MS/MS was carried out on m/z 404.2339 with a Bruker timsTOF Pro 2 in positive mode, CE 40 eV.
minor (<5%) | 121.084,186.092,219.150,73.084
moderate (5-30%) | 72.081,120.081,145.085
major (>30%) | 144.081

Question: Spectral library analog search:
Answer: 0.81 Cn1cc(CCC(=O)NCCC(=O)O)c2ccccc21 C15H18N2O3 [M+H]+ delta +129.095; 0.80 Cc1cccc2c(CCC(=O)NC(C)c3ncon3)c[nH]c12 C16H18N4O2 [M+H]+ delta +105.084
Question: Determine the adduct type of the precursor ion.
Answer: [M+H]+
Question: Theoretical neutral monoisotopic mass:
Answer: 403.2260
Question: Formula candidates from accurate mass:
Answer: C22H30FN3O3 (-1.2 ppm), C25H29N3O2 (+1.6 ppm), C17H34ClN7S (-4.6 ppm); 65 CHNOPSFCl formulas within 10 ppm
Question: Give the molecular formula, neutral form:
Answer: C25H29N3O2
Question: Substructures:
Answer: amide; benzene ring; indole; pyrrolidine
Question: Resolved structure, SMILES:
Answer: CC(CC(=O)NC(Cc1ccccc1)C(=O)N1CCCC1)c1c[nH]c2ccccc12
Question: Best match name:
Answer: 3-(1H-indol-3-yl)-N-[1-oxo-3-phenyl-1-(pyrrolidin-1-yl)propan-2-yl]butanamide
